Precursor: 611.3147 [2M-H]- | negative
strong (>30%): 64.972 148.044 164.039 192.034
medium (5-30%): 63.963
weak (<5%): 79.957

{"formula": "C13H26N2O4S", "precursor_ion": "C26H51N4O8S2-", "rdbe": "2", "smiles": "CCC(C)C(NS(=O)(=O)N(C)C1CCCCC1)C(=O)O", "instrument": "Bruker timsTOF Pro 2", "collision_energy": "60 eV", "ccs": "237.8"}
